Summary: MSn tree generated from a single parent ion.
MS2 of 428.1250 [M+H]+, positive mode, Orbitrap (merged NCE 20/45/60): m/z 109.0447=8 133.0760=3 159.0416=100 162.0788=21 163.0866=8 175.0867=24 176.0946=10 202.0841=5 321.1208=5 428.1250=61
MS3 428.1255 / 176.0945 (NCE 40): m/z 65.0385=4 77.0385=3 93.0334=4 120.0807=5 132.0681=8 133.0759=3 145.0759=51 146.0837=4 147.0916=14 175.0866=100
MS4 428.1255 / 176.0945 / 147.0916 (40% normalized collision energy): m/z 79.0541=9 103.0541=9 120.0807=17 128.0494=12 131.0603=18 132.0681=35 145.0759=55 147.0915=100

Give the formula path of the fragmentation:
C19H21F3N3O3S+, minus C9H9F3NO2S gives C10H12N2O+, minus CHO gives C9H11N2+
Formula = C19H20F3N3O3S
Smiles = Cc1nn(CCNS(=O)(=O)Cc2ccc(C(F)(F)F)cc2)c(C)c1-c1ccco1
